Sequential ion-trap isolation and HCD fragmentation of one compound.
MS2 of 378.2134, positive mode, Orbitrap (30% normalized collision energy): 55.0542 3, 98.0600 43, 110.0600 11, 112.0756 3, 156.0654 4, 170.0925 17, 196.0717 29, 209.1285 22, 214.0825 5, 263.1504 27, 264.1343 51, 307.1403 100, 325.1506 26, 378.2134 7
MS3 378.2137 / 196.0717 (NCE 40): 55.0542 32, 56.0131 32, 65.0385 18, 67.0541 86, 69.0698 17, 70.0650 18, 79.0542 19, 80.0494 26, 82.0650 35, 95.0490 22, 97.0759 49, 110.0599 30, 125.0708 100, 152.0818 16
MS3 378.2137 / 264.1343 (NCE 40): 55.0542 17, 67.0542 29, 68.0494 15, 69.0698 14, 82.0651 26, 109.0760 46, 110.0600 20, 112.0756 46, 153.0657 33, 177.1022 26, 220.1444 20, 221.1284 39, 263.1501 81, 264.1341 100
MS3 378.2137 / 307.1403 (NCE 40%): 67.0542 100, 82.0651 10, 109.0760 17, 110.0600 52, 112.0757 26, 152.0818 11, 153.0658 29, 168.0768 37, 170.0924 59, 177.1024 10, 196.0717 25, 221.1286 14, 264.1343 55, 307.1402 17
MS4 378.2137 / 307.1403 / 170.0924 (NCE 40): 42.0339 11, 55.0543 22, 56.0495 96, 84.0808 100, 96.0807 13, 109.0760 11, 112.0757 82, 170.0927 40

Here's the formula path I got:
C18H28N5O4+, minus C10H18N2O gives C8H10N3O3+
C18H28N5O4+, minus C5H10N2O gives C13H18N3O3+
C18H28N5O4+, minus C4H9N gives C14H19N4O4+, minus C7H7NO2 gives C7H12N3O2+
Adduct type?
[M+H]+
Which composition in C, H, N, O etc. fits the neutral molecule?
C18H27N5O4
What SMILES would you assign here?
O=C(C1CCN(C(=O)N2CCCC2)CC1)N1CCC(c2n[nH]c(=O)o2)CC1
